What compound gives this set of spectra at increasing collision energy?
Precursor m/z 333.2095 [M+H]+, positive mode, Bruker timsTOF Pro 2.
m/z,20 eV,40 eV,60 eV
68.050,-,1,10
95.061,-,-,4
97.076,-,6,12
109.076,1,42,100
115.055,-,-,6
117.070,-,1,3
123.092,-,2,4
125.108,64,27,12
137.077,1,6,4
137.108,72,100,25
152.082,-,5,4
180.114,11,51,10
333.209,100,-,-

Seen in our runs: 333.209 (C18H26FN4O+) tops the low-energy scan, 109.076 (C6H9N2+) tops the high-energy scan.
1. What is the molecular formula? C18H25FN4O
2. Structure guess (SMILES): CCn1nc(C)c(CNC(=O)NC(C)c2ccc(F)c(C)c2)c1C
